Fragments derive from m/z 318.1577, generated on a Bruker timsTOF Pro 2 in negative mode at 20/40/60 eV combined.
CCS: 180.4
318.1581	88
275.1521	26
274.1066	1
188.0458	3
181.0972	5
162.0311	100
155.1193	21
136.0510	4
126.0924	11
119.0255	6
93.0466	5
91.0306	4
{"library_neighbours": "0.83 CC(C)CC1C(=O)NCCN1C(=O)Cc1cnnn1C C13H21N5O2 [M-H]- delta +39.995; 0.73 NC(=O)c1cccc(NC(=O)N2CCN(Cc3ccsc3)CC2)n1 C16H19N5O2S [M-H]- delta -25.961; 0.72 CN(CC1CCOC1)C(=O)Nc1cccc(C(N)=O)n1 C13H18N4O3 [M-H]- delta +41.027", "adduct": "[M-H]-", "formula": "C15H21N5O3", "precursor_ion": "C15H20N5O3-", "smiles": "CC(C)CC1C(=O)NCCN1C(=O)Nc1cccc(C(N)=O)n1"}
